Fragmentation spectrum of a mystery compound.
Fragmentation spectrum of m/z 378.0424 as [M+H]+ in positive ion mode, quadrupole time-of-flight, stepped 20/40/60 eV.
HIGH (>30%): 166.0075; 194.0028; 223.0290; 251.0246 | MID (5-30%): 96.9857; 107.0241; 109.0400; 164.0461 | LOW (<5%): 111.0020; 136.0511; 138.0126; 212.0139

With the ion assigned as [M+H]+, the free molecule has mass 378.0424 - 1.0073 = 377.0351.
formula_candidates=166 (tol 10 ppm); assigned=C15H12ClN5O3S; error=+0.5 ppm; rdbe=12
Consistent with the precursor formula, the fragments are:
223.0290 C8H7N4O2S+, loss of C7H6ClNO
194.0028 C7H4N3O2S+, loss of C8H9ClN2O
Hence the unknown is C(=O)(CSc1nc2nc(O)c(C)nc2c(=O)[nH]1)Nc1ccc(Cl)cc1, corresponding to C15H12ClN5O3S.
